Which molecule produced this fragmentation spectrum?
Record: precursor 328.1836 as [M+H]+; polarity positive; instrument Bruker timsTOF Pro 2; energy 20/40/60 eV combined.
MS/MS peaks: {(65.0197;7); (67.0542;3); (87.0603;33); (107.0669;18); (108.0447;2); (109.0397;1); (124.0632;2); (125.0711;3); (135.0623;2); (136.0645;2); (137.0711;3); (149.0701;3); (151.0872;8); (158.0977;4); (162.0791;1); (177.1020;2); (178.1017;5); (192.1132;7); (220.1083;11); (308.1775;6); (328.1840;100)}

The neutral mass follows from [M+H]+ as 328.1836 - 1.0073 = 327.1763 Da.
Tolerance 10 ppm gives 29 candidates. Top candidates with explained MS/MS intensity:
C9H23F2N9S -0.6 ppm, 95%
C16H23F2N3O2 +1.5 ppm, 100%
C14H28F2NO3P -3.6 ppm, 92%
Best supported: C16H23F2N3O2, mass error +1.5 ppm, RDBE 6.
MS2 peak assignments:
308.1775 C16H23FN3O2+, loss of hydrogen fluoride (FH)
220.1083 C11H14N3O2+, loss of C5H10F2
192.1132 C10H14N3O+, loss of C6H10F2O
151.0872 C8H11N2O+, loss of C8H13F2NO
107.0669 C5H9F2+, loss of C11H15N3O2
87.0603 C5H8F+, loss of C11H16FN3O2
65.0197 C2H3F2+, loss of C14H21N3O2
These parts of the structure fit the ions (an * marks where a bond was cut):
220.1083 *C(=O)N1CCN(c2ccc(OC)cn2)CC1
192.1132 *N1CCN(c2ccc(OC)cn2)CC1
107.0669 *C(C)(C)C(C)(F)F
65.0197 *C(C)(F)F
Conclusion: 3,3-difluoro-1-[4-(5-methoxypyridin-2-yl)piperazin-1-yl]-2,2-dimethylbutan-1-one, C16H23F2N3O2, COc1ccc(N2CCN(C(=O)C(C)(C)C(C)(F)F)CC2)nc1.
